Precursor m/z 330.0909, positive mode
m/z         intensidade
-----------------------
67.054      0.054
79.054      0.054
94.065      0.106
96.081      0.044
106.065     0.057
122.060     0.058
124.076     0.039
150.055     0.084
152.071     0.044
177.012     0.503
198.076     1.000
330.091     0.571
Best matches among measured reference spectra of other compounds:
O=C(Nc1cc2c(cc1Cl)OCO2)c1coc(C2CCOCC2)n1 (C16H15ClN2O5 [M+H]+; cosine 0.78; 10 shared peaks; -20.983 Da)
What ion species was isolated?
[M+H]+
Candidate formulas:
C16H15N3O3S (+0.6 ppm), C14H17F2N3S2 (+1.3 ppm), C9H9F6N7 (+3.8 ppm); 37 CHNOPSFCl formulas within 5 ppm
What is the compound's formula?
C16H15N3O3S
Structure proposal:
O=C(Nc1ccc2ncsc2c1)c1coc(C2CCOCC2)n1
Instrument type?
Orbitrap ID-X
Collision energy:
stepped or merged NCE 20/30/60
